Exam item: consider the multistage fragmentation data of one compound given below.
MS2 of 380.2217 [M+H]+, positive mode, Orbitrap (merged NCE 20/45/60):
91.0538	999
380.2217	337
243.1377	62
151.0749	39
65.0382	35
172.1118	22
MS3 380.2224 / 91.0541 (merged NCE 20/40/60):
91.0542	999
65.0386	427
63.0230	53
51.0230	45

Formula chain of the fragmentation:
C24H30NO3+, minus C17H23NO3 gives C7H7+
1. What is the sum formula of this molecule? C24H29NO3
2. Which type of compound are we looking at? Organoheterocyclic compounds > Piperidines > Benzylpiperidines
3. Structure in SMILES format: COc1cc2c(cc1OC)C(=O)C(CC1CCN(Cc3ccccc3)CC1)C2
4. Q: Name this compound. donepezil
